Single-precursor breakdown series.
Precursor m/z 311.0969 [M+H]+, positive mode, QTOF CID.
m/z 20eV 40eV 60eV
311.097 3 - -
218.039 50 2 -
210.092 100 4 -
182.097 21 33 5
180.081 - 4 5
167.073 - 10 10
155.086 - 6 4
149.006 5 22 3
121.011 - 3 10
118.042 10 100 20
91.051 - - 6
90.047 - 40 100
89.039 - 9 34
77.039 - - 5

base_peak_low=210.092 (C14H12NO+); base_peak_high=90.047 (C7H6+)
{"fragments": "218.039 C10H8N3OS+; 210.092 C14H12NO+; 182.097 C13H12N+; 167.073 C12H9N+; 149.006 C8H5OS+; 121.011 C7H5S+; 90.047 C7H6+; 89.039 C7H5+", "formula": "C16H14N4OS", "smiles": "n1c[nH]c(SCc2ccc(C(=O)Nc3ccccc3)cc2)n1"}
